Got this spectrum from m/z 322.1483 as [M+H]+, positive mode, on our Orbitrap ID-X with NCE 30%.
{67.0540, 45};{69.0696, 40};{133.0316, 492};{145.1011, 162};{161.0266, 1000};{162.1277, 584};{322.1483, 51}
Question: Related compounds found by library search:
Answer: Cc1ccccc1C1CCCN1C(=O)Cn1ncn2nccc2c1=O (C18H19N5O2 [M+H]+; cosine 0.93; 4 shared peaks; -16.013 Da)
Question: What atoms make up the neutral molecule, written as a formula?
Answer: C17H23NO3S
Question: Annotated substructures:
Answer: amide; sulfone; benzene ring
Question: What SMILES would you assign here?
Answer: CC1(C)c2ccccc2CCN1C(=O)C1CCS(=O)(=O)CC1
